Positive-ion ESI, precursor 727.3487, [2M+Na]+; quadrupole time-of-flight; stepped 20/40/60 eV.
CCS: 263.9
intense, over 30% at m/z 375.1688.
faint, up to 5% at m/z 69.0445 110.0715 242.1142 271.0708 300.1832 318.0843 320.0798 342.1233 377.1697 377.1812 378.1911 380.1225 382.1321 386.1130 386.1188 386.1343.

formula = C21H24N2O3
fragments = 375.1688 C21H24N2NaO3+
groups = amide, lactam, alcohol, benzene ring
smiles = Cc1ccc(N2CC(C(=O)NCC(CO)c3ccccc3)CC2=O)cc1
